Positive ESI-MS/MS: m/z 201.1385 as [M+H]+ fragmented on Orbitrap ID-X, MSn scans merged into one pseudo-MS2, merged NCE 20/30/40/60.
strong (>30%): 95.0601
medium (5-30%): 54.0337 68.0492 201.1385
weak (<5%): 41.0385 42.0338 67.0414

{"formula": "C13H16N2", "smiles": "Cc1cccc(C(C)c2cnc[nH]2)c1C"}
